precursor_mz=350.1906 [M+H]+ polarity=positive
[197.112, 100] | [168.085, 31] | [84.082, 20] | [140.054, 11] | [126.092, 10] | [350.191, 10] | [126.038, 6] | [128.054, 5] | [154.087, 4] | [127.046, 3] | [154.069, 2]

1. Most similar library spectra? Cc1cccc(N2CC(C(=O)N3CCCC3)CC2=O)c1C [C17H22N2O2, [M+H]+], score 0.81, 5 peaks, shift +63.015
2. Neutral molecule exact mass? 349.1824
3. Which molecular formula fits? C18H27N3O2S
4. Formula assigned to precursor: C18H28N3O2S+
5. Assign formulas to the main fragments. 197.112 C10H17N2S+; 168.085 C9H14NS+; 154.087 C8H12NO2+; 140.054 C7H10NS+; 128.054 C6H10NS+; 126.092 C7H12NO+; 126.038 C6H8NS+; 84.082 C5H10N+
6. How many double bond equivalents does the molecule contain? 7
7. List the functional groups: amide; piperidine; thiazole
8. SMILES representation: CC(=O)NC1(C(=O)N2CCCC(c3nc(C)c(C)s3)C2)CCCC1
9. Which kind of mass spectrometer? Bruker timsTOF Pro 2
10. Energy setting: 20/40/60 eV combined
11. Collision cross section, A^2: 176.4
